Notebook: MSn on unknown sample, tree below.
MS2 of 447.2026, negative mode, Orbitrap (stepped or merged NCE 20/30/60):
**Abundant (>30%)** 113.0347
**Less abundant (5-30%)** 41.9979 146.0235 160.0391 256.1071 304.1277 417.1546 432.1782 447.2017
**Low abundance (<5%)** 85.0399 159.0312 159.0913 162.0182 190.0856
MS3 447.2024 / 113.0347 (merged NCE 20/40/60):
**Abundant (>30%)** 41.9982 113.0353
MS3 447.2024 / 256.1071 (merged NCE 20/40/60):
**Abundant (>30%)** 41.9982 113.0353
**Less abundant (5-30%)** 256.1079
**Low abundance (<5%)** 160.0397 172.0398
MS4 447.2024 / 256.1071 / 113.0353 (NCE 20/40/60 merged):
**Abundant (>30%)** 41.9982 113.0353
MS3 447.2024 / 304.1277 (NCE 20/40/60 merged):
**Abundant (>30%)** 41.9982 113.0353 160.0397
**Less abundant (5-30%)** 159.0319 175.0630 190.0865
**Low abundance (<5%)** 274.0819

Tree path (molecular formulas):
C25H27N4O4-, minus C21H22N2O2 gives C4H5N2O2-
C25H27N4O4-, minus C11H13NO2 gives C14H14N3O2-, minus C10H9N gives C4H5N2O2-
1. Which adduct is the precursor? [M-H]-
2. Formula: C25H28N4O4
3. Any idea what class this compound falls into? Carboxylic acids and derivatives
4. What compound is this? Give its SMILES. COc1ccc(OC)c2c1cc(C(=O)NC(C)C(=O)NCCc1c[nH]c3ccccc13)n2C
5. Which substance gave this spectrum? N-((2S)-1-((2-(1H-indol-3-yl)ethyl)amino)-1-oxopropan-2-yl)-4,7-dimethoxy-1-methyl-1H-indole-2-carboxamide
